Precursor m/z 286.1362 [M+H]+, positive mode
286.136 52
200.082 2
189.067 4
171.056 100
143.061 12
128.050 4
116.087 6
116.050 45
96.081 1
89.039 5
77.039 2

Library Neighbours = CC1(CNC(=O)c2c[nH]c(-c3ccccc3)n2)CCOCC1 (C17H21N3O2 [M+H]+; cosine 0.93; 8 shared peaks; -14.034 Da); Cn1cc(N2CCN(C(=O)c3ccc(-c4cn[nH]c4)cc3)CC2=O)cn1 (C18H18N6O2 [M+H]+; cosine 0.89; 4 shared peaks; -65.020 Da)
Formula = C16H16FN3O
Precursor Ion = C16H17FN3O+
Groups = amide, benzene ring, piperidine, pyrrolidine, imidazole
Smiles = c1cccc(-c2nc(C(=O)N3CC4C(CF)C4C3)c[nH]2)c1
Instrument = Bruker timsTOF Pro 2
Collision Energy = 20/40/60 eV combined
Ccs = 171.6
